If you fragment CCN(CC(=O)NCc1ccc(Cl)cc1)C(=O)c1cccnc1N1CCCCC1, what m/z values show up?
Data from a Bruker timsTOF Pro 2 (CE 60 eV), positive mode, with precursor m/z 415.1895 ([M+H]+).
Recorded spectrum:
92.050 6
108.045 4 C6H6NO+
119.061 5 C7H7N2+
131.061 6
132.068 4 C8H8N2+
133.077 56 C8H9N2+
135.056 11 C7H7N2O+
145.077 6
147.056 10 C8H7N2O+
147.092 6 C9H11N2+
154.066 4
156.069 6 C10H8N2+
161.072 100 C9H9N2O+
169.076 5 C11H9N2+
171.092 35 C11H11N2+
189.103 42 C11H13N2O+
Ion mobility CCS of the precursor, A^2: 194.5
